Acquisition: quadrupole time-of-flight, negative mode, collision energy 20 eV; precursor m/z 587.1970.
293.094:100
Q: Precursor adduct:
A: [2M-H]-
Q: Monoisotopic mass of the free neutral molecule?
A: 294.1016
Q: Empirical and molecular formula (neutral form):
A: C14H15FN2O4
